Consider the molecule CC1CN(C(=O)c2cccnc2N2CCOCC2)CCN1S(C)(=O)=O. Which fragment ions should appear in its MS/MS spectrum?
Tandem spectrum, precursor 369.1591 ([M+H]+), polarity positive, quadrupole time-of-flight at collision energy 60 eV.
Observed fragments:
78.034   10 "C5H4N+", 91.055   9, 92.050   37 "C6H6N+", 106.029   6 "C6H4NO+", 106.066   7, 116.050   11 "C8H6N+", 117.058   12 "C8H7N+", 118.058   18, 119.061   10 "C7H7N2+", 132.069   7 "C8H8N2+", 133.040   7 "C7H5N2O+", 133.077   47 "C8H9N2+", 135.056   8 "C7H7N2O+", 145.077   39 "C9H9N2+", 147.056   8 "C8H7N2O+", 161.072   100 "C9H9N2O+"
